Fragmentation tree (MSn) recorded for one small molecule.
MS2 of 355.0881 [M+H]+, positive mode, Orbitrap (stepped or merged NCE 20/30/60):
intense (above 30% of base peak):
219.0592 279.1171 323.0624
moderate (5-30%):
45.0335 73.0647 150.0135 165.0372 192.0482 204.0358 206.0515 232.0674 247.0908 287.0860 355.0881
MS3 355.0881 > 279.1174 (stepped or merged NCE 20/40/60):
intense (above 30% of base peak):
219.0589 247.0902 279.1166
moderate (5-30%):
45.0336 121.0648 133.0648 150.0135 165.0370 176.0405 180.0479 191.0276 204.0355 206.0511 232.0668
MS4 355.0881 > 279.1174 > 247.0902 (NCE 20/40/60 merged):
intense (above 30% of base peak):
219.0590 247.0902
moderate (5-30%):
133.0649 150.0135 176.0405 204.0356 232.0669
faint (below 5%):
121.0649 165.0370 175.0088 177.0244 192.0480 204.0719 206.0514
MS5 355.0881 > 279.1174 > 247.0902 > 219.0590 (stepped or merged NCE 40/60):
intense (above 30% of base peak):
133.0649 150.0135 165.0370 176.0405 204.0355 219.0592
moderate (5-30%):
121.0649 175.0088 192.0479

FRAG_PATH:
C16H20ClN2O3S+ -(C2HClO)-> C14H19N2O2S+ -(CH4O)-> C13H15N2OS+ -(C2H4)-> C11H11N2OS+
Question: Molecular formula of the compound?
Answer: C16H19ClN2O3S
Question: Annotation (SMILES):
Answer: COCCCN(C(=O)CCl)c1nc(-c2ccc(OC)cc2)cs1
